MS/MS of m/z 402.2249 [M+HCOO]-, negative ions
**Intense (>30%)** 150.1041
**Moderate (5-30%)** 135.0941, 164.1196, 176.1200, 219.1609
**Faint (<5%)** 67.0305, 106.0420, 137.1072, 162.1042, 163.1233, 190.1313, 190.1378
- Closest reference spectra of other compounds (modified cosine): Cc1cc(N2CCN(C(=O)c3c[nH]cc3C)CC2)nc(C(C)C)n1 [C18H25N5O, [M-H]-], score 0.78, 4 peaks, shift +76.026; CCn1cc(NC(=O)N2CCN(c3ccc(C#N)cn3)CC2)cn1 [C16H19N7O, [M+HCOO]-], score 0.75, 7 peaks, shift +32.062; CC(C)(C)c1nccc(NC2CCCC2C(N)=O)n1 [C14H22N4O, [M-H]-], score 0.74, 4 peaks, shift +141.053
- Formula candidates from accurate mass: C10H31N9O3S (-1.0 ppm), C18H27N7O (-2.8 ppm), C10H28FN9O4 (+5.2 ppm); 28 CHNOPSFCl formulas within 10 ppm
- What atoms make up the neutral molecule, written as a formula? C18H27N7O
- Any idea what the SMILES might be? Cc1cc(N2CCN(C(=O)NCCn3ccnc3)CC2)nc(C(C)C)n1
- MS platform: Bruker timsTOF Pro 2
- CE: 60 eV
- Collision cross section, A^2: 211.5
